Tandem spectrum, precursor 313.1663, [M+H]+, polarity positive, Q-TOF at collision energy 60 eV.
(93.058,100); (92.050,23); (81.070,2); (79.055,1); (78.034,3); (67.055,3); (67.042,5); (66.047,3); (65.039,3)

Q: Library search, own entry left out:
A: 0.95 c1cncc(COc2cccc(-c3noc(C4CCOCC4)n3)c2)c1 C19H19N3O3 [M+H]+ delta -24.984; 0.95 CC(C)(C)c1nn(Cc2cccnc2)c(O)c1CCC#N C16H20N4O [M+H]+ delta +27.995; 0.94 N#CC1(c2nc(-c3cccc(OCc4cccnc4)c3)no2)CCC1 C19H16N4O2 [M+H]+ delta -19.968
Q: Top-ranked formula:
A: C17H20N4O2
Q: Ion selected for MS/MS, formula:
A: C17H21N4O2+
Q: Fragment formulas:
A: 93.058 C6H7N+, 92.050 C6H6N+, 78.034 C5H4N+, 66.047 C5H6+
Q: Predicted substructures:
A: ester; pyridine
Q: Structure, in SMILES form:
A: O=C(OCC1CC2CCC1C2)c1cn(Cc2cccnc2)nn1
